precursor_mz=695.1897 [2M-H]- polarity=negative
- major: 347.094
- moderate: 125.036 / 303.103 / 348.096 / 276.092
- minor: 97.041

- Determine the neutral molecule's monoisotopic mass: 348.0989
- State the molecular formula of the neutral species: C16H17ClN4O3
- Give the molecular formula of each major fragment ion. 125.036 C5H5N2O2-
- 2D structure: Cn1nc(C(=O)O)cc1C(=O)NC1CCN(c2cccc(Cl)c2)C1
- Instrument: Bruker timsTOF Pro 2
- CE: 40 eV
- Collision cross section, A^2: 261.2
